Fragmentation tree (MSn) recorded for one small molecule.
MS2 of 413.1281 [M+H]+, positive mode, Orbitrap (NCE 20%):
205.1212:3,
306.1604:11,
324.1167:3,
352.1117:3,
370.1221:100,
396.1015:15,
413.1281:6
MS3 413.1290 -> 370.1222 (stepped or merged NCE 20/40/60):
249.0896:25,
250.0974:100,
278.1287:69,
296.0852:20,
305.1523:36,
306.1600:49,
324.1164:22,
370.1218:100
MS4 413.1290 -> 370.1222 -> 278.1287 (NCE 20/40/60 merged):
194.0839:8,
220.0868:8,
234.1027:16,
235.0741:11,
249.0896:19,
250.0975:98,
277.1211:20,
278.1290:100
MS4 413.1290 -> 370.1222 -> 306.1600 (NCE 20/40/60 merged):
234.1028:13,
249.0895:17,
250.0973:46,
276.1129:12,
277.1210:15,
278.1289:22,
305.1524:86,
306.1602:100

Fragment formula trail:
C20H21N4O4S+ -(CHNO)-> C19H20N3O3S+ -(O2S)-> C19H20N3O+
Formula	C20H20N4O4S
Smiles	c1ccc2c(c1)S(=O)(=O)C(C(N)=O)=C2Nc1ccc2c(c1)n(CC)c(=O)n2CC
Name	3-[(1,3-DIETHYL-2-OXO-2,3-DIHYDRO-1H-1,3-BENZIMIDAZOL-5-YL)AMINO]-1,1-DIOXO-1H-1-BENZOTHIOPHENE-2-CARBOXAMIDE
